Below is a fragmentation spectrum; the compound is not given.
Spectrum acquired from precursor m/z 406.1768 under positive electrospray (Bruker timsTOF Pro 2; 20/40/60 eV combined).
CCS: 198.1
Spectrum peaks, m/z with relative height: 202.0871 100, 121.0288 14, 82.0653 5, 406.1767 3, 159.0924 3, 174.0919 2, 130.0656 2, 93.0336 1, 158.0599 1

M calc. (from [M+H]+): 406.1768 - 1.0073 = 405.1695 Da
10 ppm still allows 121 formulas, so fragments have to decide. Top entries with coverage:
C16H23N9O2S 0.0 ppm, 100%
C20H24FN3O5 -1.2 ppm, 100%
C23H23N3O4 +1.6 ppm, 100%
Candidate C23H23N3O4 preferred (+1.6 ppm, RDBE 14); candidates such as C16H23N9O2S achieve the same coverage only with more heteroatom kinds.
Annotated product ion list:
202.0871 C12H12NO2+, loss of C11H12N2O2
82.0653 C5H8N+, loss of C18H16N2O4
Substructures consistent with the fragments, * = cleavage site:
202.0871 *C(=O)c1ccc(N2CCCCC2=O)cc1
Formula C23H23N3O4 - structure O=C(NC(Cc1c[nH]c2ccccc12)C(=O)O)c1ccc(N2CCCCC2=O)cc1.
